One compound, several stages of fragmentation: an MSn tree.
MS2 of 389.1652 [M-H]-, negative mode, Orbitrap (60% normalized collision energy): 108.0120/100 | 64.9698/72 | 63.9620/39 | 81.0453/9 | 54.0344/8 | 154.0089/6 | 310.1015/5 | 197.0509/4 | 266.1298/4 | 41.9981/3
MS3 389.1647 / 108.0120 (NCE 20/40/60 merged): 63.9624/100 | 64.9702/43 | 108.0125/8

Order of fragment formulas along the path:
C19H25N4O3S-, minus C17H19N3O gives C2H6NO2S-
Q: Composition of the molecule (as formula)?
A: C19H26N4O3S
Q: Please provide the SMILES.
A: CCNS(=O)(=O)c1ccc(C)c(C(=O)N2CCCCC2c2ccnn2C)c1
